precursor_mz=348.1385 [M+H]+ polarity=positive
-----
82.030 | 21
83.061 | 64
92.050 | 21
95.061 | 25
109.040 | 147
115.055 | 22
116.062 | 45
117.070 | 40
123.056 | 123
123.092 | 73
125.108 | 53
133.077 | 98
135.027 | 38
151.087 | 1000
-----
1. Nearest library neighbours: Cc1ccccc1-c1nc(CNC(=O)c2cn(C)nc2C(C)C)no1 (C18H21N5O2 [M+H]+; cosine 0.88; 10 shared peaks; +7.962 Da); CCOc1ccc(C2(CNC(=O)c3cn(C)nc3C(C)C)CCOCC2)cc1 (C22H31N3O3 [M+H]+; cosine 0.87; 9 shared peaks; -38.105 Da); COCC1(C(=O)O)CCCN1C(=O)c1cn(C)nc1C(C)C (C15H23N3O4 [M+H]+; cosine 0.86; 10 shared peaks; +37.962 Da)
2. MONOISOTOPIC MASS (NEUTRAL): 347.1304
3. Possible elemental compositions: C12H16F3N7O2 (-1.5 ppm), C14H19F6NO2 (-2.2 ppm), C17H21N3O3S (+2.5 ppm), C14H25ClF3NOS (+4.3 ppm), C20H17F4N (+4.4 ppm); 73 CHNOPSFCl formulas within 10 ppm
4. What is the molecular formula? C17H21N3O3S
5. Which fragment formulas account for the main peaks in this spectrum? 151.087 C8H11N2O+, 133.077 C8H9N2+, 123.092 C7H11N2+, 123.056 C6H7N2O+, 109.040 C5H5N2O+
6. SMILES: CC(C)c1nn(C)cc1C(=O)NCC1CS(=O)(=O)c2ccccc21
7. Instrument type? Bruker timsTOF Pro 2
8. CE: 40 eV
9. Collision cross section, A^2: 183.1
